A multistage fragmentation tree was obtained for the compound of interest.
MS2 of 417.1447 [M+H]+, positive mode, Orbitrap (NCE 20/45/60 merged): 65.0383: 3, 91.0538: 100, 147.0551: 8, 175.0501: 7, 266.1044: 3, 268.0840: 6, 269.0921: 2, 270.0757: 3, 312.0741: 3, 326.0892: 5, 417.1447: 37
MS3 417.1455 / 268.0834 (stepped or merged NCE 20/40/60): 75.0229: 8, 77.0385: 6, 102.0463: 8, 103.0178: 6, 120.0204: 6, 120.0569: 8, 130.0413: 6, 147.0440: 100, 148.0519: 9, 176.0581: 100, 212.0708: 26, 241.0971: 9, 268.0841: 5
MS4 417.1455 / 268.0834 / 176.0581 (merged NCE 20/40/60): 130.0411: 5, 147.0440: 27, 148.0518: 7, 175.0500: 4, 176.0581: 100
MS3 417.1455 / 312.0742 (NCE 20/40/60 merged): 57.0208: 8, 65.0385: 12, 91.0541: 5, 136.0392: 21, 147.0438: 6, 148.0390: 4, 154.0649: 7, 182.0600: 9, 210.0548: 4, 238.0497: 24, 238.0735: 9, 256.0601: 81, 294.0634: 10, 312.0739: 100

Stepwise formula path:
C24H21N2O5+, minus C9H9O2 gives C15H12N2O3+, minus C6H4O gives C9H8N2O2+
C24H21N2O5+, minus C8H9 gives C16H12N2O5+
{"formula": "C24H20N2O5", "smiles": "C(Oc1ccc(-c2[nH]ncc2Oc2ccc(C(=O)OC)cc2)c(O)c1)c1ccccc1", "name": "methyl 4-({3-[4-(benzyloxy)-2-hydroxyphenyl]-1H-pyrazol-4-yl}oxy)benzoate"}
